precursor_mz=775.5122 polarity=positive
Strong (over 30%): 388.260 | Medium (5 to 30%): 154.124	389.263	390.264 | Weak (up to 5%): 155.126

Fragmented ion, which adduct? [2M+H]+. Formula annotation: C22H33N3O3. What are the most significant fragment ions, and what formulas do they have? 388.260 C22H34N3O3+, 154.124 C9H16NO+. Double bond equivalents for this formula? 8. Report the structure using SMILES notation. C1(CN2CCOCC2C(=O)Nc2ccc(C)c(C(=O)N(C)C(C)C)c2)CCC1. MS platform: Bruker timsTOF Pro 2. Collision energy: 40 eV. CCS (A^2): 280.6.
